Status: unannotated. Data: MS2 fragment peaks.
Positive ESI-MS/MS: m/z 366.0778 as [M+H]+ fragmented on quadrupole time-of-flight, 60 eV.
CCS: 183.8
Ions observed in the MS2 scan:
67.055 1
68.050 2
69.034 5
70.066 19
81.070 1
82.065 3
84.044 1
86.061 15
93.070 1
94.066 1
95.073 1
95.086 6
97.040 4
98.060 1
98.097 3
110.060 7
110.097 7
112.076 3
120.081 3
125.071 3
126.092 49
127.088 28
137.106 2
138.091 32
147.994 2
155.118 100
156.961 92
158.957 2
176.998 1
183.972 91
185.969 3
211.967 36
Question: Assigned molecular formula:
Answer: C17H17Cl2N3O2
Question: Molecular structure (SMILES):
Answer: O=C(c1[nH]c2ccc(Cl)cc2c1Cl)N1CCC(N2CCCC2=O)C1
